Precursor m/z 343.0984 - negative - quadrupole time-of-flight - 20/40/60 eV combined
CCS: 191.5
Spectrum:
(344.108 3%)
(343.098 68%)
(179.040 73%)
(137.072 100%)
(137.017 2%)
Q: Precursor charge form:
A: [M-H]-
Q: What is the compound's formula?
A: C15H16N6O2S
Q: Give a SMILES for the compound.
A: c1sc(NC(=O)c2c(C)c(C)nn(C)c2=O)nc1-c1cnn(C)c1
